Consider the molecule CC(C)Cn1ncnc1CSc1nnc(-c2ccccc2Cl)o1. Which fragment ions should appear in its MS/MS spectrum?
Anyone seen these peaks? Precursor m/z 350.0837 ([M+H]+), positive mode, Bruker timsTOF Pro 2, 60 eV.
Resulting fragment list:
(70.041,0.26) <C2H4N3+>, (82.041,0.06) <C3H4N3+>
(83.049,1.00), (84.056,0.64) <C3H6N3+>
(97.064,0.04), (111.000,0.04) <C6H4Cl+>
(114.012,1.00) <C3H4N3S+>, (138.012,0.02)
(138.995,0.07), (157.018,0.03)
